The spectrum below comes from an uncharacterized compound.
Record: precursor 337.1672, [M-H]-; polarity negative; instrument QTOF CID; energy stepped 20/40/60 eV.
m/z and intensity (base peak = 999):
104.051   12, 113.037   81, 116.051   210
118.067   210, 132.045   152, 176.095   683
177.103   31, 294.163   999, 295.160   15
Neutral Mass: 338.1743
Precursor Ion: C19H21N4O2-
Fragments: 294.163 C18H20N3O-, 177.103 C10H13N2O-, 176.095 C10H12N2O-, 132.045 C8H6NO-, 118.067 C8H8N-, 116.051 C8H6N-, 113.037 C4H5N2O2-
Neutral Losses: CHNO (isocyanic acid) to 294.163
Formula: C19H22N4O2
Rdbe: 11
Groups: amide; aniline nitrogen; urea; benzene ring
Smiles: CC(NC(N)=O)C(=O)Nc1ccc(CN2CCc3ccccc32)cc1
